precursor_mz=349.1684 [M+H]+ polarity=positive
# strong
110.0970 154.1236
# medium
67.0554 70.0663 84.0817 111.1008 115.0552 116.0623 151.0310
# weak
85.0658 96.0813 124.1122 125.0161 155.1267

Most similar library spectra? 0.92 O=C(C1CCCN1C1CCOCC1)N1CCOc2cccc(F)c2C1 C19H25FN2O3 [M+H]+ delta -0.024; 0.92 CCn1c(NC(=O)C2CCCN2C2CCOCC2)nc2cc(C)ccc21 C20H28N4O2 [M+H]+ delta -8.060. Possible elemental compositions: C14H22F2N4O4 (+0.6 ppm), C10H27ClFN6O2P (+1.6 ppm), C19H25ClN2O2 (+1.9 ppm), C17H30ClO3P (-2.8 ppm); 59 CHNOPSFCl formulas within 10 ppm. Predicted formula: C19H25ClN2O2. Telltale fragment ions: 125.0161 = chlorobenzyl, 70.0663 = pyrrolinium (proline/pyrrolidine immonium). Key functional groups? amide, tertiary amine, benzene ring, pyrrolidine, aryl chloride. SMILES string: O=C(NC1CC1c1ccc(Cl)cc1)C1CCCN1C1CCOCC1. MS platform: Bruker timsTOF Pro 2. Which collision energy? 60 eV. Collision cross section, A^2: 193.2.
